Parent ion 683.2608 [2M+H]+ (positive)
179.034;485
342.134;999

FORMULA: C19H19NO5
FRAGMENTS: 342.134 C19H20NO5+; 179.034 C9H7O4+
SMILES: O=C(O)COc1cccc(C(=O)N2CCC(Oc3ccccc3)C2)c1
INSTRUMENT: Bruker timsTOF Pro 2
COLLISION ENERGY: stepped 20/40/60 eV
CCS: 255.2
